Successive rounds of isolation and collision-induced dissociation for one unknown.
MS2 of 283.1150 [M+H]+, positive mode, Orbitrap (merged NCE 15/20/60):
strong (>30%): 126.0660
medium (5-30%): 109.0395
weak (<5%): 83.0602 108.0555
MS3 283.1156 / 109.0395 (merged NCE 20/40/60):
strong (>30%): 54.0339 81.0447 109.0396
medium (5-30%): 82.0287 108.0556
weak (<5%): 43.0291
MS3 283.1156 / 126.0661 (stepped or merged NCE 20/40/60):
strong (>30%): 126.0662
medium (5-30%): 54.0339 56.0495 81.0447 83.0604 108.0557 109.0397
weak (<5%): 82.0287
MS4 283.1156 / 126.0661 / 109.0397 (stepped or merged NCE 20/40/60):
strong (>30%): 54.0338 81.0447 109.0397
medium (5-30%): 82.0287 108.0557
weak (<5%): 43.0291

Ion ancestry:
C10H15N6O4+, minus C5H10N4O3 gives C5H5N2O+
C10H15N6O4+, minus C5H7N3O3 gives C5H8N3O+, minus H3N gives C5H5N2O+
Formula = C10H14N6O4
Smiles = Cc1cn(C2OC(CO)C(N=[N+]=[N-])C2O)c(=O)nc1N
